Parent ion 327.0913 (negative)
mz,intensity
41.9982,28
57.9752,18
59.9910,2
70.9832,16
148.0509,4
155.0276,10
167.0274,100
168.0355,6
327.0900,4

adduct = [M-H]-
formula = C16H16N4O2S
fragments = 168.0355 C7H8N2OS-; 167.0274 C7H7N2OS-; 155.0276 C6H7N2OS-; 41.9982 CNO-
smiles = Cc1ccc(-c2noc(CSc3nc(=O)c(C)c(C)[nH]3)n2)cc1
instrument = Orbitrap ID-X, MSn scans merged into one pseudo-MS2
collision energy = NCE 20/30/40/60 merged
